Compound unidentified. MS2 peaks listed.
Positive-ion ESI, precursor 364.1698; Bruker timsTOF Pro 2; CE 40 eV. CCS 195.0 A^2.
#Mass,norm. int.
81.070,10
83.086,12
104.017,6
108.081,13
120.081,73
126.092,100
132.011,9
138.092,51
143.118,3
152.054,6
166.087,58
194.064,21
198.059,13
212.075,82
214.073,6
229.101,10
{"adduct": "[M+H]+", "formula": "C18H25N3O3S", "groups": "amide, thioether, benzene ring", "smiles": "Cc1ccc(NC(=O)CSCC(=O)NC2CCCC(C(N)=O)C2)cc1"}
